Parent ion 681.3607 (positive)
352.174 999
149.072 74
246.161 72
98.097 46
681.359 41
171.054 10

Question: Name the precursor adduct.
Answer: [2M+Na]+
Question: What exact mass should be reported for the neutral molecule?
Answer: 329.1852
Question: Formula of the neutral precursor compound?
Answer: C17H23N5O2
Question: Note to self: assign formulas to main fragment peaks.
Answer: 352.174 C17H23N5NaO2+, 246.161 C14H20N3O+, 149.072 C8H9N2O+
Question: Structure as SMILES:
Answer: n1c(C2CCCCCN2C(=O)c2[nH]nc3c2CCCC3)noc1C
Question: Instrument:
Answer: Bruker timsTOF Pro 2
Question: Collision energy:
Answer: 20/40/60 eV combined
Question: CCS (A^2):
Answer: 292.2
